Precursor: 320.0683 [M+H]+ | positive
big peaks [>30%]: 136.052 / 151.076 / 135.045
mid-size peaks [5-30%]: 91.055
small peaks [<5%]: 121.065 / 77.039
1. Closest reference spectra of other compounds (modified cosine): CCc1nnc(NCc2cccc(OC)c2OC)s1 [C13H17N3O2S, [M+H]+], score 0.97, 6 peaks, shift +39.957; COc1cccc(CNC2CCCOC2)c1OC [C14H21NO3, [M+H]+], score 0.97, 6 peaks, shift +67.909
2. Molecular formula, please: C12H12F3N3O2S
3. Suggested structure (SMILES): FC(F)(F)c1nnc(NCc2cccc(OC)c2OC)s1
4. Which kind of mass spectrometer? Bruker timsTOF Pro 2
5. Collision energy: 20/40/60 eV combined
6. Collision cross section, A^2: 165.9
